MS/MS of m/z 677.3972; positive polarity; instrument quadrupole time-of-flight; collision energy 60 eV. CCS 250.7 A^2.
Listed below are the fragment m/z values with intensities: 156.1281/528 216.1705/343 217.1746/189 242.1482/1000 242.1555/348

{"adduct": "[2M+H]+", "formula": "C16H26N4O4", "smiles": "C1C(C)N(CC(=O)NC(=O)NCc2ccco2)CCN1CC(C)O"}
